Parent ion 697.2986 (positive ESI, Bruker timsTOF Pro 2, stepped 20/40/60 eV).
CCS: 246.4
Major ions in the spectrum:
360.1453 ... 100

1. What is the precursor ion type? [2M+Na]+
2. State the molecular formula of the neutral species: C15H20FN5O3
